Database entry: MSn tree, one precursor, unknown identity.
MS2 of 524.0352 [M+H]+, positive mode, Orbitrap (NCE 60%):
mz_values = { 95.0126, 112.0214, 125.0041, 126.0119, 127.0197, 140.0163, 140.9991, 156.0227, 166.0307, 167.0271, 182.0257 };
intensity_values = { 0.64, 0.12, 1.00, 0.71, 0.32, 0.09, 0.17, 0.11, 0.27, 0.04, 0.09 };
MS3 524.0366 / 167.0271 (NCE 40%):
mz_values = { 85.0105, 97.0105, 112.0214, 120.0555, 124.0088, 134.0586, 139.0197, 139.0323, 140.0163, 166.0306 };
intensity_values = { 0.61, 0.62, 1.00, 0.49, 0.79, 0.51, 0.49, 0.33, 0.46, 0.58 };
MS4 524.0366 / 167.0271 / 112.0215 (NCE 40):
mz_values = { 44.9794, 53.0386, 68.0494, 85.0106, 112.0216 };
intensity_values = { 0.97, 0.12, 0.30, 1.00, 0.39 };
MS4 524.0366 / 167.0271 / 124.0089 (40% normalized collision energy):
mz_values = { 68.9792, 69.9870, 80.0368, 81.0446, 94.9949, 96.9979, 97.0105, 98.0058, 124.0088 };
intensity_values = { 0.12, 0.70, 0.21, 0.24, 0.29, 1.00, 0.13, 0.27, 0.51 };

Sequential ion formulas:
C19H18N5O7S3+, minus C12H11N3O6S2 gives C7H7N2OS+, minus C2HNO gives C5H6NS+
C19H18N5O7S3+, minus C12H11N3O6S2 gives C7H7N2OS+, minus C2H3O gives C5H4N2S+
FORMULA: C19H17N5O7S3
SMILES: CON=C(C(=O)NC1C(=O)N2C(C(=O)O)=C(CSC(=O)c3ccco3)CSC12)c1csc(N)n1
NAME: Ceftiofur
